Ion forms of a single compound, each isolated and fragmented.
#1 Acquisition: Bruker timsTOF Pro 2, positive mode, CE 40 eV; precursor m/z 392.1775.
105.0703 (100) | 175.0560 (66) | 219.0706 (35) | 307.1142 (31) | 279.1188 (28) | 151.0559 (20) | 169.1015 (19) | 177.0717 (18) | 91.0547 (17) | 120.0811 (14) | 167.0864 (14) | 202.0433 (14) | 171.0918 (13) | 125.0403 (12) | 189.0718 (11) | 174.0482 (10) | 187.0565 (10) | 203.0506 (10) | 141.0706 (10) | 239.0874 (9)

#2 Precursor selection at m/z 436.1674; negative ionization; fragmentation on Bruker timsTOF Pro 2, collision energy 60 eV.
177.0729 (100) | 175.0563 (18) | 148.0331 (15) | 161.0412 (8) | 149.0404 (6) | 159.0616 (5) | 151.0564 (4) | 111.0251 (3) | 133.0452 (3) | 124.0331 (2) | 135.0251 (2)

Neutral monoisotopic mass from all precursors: 391.1702 from 392.1775 as [M+H]+, 391.1692 from 436.1674 as [M+HCOO]-.
{"formula": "C23H22FN3O2", "fragments": "from the [M+H]+ precursor, 307.1142 C20H16FO2+; 279.1188 C19H16FO+; 219.0706 C12H10FNO2+; 175.0560 C11H8FO+; 105.0703 C8H9+", "smiles": "O=C(NCc1cccc(Cn2ccnc2)c1)C1CC12CCOc1ccc(F)cc12"}
